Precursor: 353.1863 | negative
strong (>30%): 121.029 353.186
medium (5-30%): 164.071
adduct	[M-H]-
formula	C21H26N2O3
precursor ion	C21H25N2O3-
fragments	164.071 C9H10NO2-; 121.029 C7H5O2-
name	N-(2,2-dimethyl-3-phenylpropyl)-8-hydroxy-2,3,4,5-tetrahydro-1,4-benzoxazepine-4-carboxamide
smiles	CC(C)(CNC(=O)N1CCOc2cc(O)ccc2C1)Cc1ccccc1
instrument	Bruker timsTOF Pro 2
collision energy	20 eV
ccs	209.3
